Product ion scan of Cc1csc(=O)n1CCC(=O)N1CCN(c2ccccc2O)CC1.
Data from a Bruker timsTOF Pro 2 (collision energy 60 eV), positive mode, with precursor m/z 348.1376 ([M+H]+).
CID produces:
BEGIN PEAKS
73.0109: 0.038,
80.0505: 0.027,
82.0652: 0.021,
88.0220: 0.025,
91.0548: 0.026,
92.0499: 0.029,
93.0353: 0.022,
100.0219: 0.191,
106.0667: 0.025,
116.0171: 1.000,
120.0446: 0.073,
124.0765: 0.042,
128.0171: 0.078,
133.0513: 0.021,
136.0765: 0.366,
148.0758: 0.028,
170.0283: 0.023,
177.1038: 0.026,
179.1192: 0.090,
190.0870: 0.076
END PEAKS
CCS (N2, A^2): 173.9
